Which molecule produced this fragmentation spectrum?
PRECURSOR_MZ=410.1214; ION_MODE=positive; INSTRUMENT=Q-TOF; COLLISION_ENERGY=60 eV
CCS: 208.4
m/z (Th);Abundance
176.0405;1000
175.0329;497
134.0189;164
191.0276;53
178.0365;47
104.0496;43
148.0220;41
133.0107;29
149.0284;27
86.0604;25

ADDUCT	[M+H]+
FORMULA	C18H23N3O4S2
GROUPS	amide, sulfonamide, benzene ring, morpholine, thiazole
SMILES	CC(C)CC(=O)Nc1nc(-c2ccc(S(=O)(=O)N3CCOCC3)cc2)cs1
